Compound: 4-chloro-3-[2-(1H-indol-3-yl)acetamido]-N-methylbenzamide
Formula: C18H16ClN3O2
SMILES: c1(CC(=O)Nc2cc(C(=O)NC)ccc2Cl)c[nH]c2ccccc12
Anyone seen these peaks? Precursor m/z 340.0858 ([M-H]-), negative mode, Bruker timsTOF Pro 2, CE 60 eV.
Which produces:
mz,intensity,formula
90.0356,100,C6H4N-
118.0299,4,C7H4NO-
126.0111,8,C6H5ClN-
128.0504,7,C9H6N-
130.0655,4,C9H8N-
147.0563,10,C8H7N2O-
183.0337,11,C8H8ClN2O-
216.0698,3,
274.0987,3,C17H12N3O-
CCS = 172.7
